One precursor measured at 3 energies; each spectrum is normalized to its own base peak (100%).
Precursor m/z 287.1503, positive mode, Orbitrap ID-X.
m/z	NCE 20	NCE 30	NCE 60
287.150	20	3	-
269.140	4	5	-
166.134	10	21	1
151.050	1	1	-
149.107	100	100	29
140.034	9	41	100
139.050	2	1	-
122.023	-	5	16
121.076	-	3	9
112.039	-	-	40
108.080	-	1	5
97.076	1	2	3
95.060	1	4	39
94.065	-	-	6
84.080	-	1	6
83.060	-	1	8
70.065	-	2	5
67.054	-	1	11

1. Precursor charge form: [M+H]+
2. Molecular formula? C15H18N4O2
3. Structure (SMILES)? c1c[nH]c(=O)c(C(=O)N2CCCCC2c2ccnn2C)c1
